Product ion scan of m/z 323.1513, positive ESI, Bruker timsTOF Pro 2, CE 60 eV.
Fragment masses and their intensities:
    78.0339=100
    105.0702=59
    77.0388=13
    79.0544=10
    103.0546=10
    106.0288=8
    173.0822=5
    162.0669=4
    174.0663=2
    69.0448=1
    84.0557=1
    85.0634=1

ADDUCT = [M+H]+
NEUTRAL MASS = 322.1430
PRECURSOR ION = C18H19N4O2+
FRAGMENTS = 105.0702 C8H9+, 103.0546 C8H7+, 79.0544 C6H7+, 78.0339 C5H4N+, 77.0388 C6H5+
DIAGNOSTIC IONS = 77.0388 = phenyl
FORMULA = C18H18N4O2
RDBE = 12
GROUPS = amide, benzene ring, pyridine
SMILES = C(C(=O)NCCc1noc(-c2ccccn2)n1)c1cccc(C)c1
NAME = 2-(3-methylphenyl)-N-{2-[5-(pyridin-2-yl)-1,2,4-oxadiazol-3-yl]ethyl}acetamide
